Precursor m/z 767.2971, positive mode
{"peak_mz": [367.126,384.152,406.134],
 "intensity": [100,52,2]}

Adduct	[2M+H]+
Formula	C21H19F2N3O2
Precursor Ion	C42H39F4N6O4+
Instrument	Bruker timsTOF Pro 2
Collision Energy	40 eV
Ccs	258.8
